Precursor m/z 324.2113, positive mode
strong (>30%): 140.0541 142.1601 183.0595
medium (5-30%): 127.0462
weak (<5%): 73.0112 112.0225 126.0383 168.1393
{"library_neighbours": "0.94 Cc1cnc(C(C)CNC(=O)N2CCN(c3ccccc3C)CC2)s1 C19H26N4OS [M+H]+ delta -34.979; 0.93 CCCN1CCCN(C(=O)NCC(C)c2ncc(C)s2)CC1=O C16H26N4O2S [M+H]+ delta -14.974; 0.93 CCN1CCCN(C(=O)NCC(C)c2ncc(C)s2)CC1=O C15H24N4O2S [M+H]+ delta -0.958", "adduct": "[M+H]+", "formula": "C17H29N3OS", "fragments": "183.0595 C8H11N2OS+, 142.1601 C9H20N+, 140.0541 C7H10NS+, 127.0462 C6H9NS+, 112.0225 C5H6NS+", "groups": "urea, piperidine, thiazole", "name": "4-tert-butyl-N-[2-(5-methyl-1,3-thiazol-2-yl)propyl]piperidine-1-carboxamide", "smiles": "Cc1cnc(C(C)CNC(=O)N2CCC(C(C)(C)C)CC2)s1", "instrument": "Bruker timsTOF Pro 2", "collision_energy": "40 eV", "ccs": "185.5"}
